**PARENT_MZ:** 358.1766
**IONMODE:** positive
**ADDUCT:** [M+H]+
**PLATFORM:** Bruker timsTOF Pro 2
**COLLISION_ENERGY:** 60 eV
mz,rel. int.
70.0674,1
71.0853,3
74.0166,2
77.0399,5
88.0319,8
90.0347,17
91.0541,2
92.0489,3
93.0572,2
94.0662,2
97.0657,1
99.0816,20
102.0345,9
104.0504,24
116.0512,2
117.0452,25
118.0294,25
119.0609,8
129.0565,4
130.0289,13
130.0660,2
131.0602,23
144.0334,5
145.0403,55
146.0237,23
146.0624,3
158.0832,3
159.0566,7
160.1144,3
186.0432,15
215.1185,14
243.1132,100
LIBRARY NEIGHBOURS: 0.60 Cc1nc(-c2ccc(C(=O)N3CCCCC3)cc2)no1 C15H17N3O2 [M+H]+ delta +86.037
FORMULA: C19H23N3O4
FRAGMENTS: 243.1132 C14H15N2O2+; 146.0237 C8H4NO2+; 145.0403 C8H5N2O+; 131.0602 C8H7N2+; 118.0294 C7H4NO+; 117.0452 C7H5N2+; 104.0504 C7H6N+; 90.0347 C6H4N+
SMILES: CC(C)(C)Cc1nc(-c2cccc(C(=O)N3CCCC3C(=O)O)c2)no1
